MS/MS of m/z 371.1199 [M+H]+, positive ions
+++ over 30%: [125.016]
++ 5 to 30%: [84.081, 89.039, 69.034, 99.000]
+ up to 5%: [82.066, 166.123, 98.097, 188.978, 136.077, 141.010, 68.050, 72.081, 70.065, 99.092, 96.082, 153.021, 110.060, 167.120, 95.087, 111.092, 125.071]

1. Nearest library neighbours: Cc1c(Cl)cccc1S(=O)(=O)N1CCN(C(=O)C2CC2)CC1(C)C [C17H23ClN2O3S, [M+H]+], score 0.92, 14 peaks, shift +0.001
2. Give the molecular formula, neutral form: C17H23ClN2O3S
3. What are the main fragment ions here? 125.016 C7H6Cl+; 89.039 C7H5+; 84.081 C5H10N+
4. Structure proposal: Cc1cccc(Cl)c1S(=O)(=O)N1CCN(C(=O)C2CC2)CC1(C)C
5. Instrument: Bruker timsTOF Pro 2
6. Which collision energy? 60 eV
7. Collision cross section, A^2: 179.4
